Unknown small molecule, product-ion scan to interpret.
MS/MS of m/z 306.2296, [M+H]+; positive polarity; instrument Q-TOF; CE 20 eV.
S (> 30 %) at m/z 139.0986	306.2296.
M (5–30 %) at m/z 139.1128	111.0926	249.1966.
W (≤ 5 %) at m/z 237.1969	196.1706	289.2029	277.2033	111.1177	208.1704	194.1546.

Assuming [M+H]+, subtracting the adduct gives 306.2296 - 1.0073 = 305.2223 Da for the neutral.
My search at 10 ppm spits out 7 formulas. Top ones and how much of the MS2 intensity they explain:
C13H28FN5O2 -1.2 ppm, 34%
C16H27N5O +2.5 ppm, 100%
C14H32N3O2P -2.9 ppm, 31%
C16H35NS2 +4.0 ppm, 6%
C13H31N5OS -8.5 ppm, 22%
On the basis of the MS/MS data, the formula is C16H27N5O (+2.5 ppm; 6 rings and double bonds).
Can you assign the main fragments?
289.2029 C16H25N4O+, loss of ammonia (H3N)
277.2033 C15H25N4O+, loss of CH3N
237.1969 C14H25N2O+, loss of C2H3N3
196.1706 C12H22NO+, loss of C4H6N4
139.1128 C9H15O+, loss of C7H13N5
139.0986 C6H11N4+, loss of C10H17NO
111.0926 C6H11N2+, loss of C10H17N3O
Annotation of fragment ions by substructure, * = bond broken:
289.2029 *CC(C(=O)N1CCCn2nncc2C1)C1CCCCCC1
277.2033 *C(C(=O)N1CCCn2nncc2C1)C1CCCCCC1
237.1969 *CCCN(C*)C(=O)C(CN)C1CCCCCC1
139.1128 *C(=O)C(*)C1CCCCCC1
It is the C16H27N5O compound drawn as C1(C(CN)C(=O)N2CCCn3nncc3C2)CCCCCC1.
